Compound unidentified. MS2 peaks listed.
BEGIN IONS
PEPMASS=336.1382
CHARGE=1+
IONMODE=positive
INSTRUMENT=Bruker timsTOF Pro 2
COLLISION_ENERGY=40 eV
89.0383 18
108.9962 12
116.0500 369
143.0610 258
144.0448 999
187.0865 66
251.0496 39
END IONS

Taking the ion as [M+H]+, the neutral mass is 336.1382 - 1.0073 = 335.1309 Da.
Candidates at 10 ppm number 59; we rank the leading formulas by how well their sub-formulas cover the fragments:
C14H15F2N7O +0.9 ppm, 100%
C16H19ClFN5 -1.1 ppm, 100%
C16H21N3O3S +1.7 ppm, 100%
C14H18FN7S -5.7 ppm, 100%
C17H14FN7 +4.3 ppm, 99%
Candidates C16H21N3O3S and C14H15F2N7O explain the spectrum equally; C16H21N3O3S is correct (+1.7 ppm, RDBE 8).
Annotated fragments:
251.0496 C11H11N2O3S+, loss of C5H11N
187.0865 C11H11N2O+, loss of C5H11NO2S
144.0448 C9H6NO+, loss of C7H16N2O2S
143.0610 C9H7N2+, loss of C7H15NO3S
116.0500 C8H6N+, loss of C8H16N2O3S
Hit: N-{2-[(cyclobutylmethyl)sulfamoyl]ethyl}-1H-indole-7-carboxamide, C16H21N3O3S, O=C(NCCS(=O)(=O)NCC1CCC1)c1cccc2cc[nH]c12
